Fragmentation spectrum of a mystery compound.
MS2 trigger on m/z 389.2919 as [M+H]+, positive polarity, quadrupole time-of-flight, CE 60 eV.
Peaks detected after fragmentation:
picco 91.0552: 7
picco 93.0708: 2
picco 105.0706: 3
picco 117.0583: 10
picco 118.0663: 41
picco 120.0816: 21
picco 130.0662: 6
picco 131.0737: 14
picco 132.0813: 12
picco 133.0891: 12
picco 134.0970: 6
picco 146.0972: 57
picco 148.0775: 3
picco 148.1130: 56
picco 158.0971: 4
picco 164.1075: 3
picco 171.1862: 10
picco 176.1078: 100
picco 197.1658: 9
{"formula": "C22H36N4O2", "smiles": "CC(C)(C)CCN1CCN(C(=O)NCc2ccccc2N2CCOCC2)CC1"}
